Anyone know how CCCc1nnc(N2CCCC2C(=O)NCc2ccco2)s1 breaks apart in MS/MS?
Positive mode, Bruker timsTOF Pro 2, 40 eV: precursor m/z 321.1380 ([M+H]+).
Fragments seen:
mass/charge Abundance
=======================
81.0340     38
84.9858     3
127.0334    54
129.0294    3
196.0911    100
198.0878    7
